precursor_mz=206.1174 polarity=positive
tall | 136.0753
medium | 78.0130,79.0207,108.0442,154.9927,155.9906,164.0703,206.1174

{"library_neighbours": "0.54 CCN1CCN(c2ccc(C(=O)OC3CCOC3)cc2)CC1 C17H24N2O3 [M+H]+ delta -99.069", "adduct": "[M+H-H2O]+", "neutral_mass": "223.1208", "formula": "C12H17NO3", "smiles": "CCOc1ccc(NC(=O)CC(C)O)cc1", "name": "Bucetin", "instrument": "Orbitrap ID-X", "collision_energy": "NCE 20"}
